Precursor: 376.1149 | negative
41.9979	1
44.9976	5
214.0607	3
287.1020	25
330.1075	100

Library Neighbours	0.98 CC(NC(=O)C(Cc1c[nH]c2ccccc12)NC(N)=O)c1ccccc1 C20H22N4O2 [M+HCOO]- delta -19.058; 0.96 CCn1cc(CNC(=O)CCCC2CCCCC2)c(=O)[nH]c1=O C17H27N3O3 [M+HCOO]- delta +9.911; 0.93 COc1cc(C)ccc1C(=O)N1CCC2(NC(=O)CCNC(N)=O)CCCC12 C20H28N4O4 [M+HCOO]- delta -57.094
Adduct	[M+HCOO]-
Candidate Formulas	C16H17N3O5 (-0.4 ppm), C15H23FNO2PS (-1.3 ppm), C11H26ClN3O2S2 (+3.6 ppm), C17H18FN3OS (+3.7 ppm), C16H20ClF2NO2 (+4.9 ppm); 26 CHNOPSFCl formulas within 5 ppm
Formula	C16H17N3O5
Precursor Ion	C17H18N3O7-
Rdbe	10
Smiles	c1cc(NC(=O)c2ccccc2)nc(=O)n1C1CC(O)C(CO)O1
Name	N4-Benzoyl-2'-deoxycytidine
Instrument	Orbitrap ID-X
Collision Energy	NCE 20
